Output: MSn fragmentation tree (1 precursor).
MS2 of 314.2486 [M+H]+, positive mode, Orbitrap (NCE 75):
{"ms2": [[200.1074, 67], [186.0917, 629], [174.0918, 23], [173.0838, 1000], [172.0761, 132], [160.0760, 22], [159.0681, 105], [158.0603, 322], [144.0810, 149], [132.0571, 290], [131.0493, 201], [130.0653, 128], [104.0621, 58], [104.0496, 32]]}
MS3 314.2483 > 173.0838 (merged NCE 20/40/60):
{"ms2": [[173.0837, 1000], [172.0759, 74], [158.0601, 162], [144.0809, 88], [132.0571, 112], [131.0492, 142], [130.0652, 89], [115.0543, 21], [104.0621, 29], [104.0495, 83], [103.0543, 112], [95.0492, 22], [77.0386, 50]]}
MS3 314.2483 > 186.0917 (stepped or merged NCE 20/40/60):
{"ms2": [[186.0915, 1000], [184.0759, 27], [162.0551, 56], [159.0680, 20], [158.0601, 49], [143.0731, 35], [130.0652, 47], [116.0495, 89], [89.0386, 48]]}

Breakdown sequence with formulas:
C21H32NO+ -(C10H21)-> C11H11NO+
C21H32NO+ -(C9H20)-> C12H12NO+
1. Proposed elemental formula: C21H31NO
2. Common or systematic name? 1-Methyl-2-undecylquinolin-4(1H)-one
3. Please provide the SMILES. CCCCCCCCCCCc1cc(=O)c2ccccc2n1C
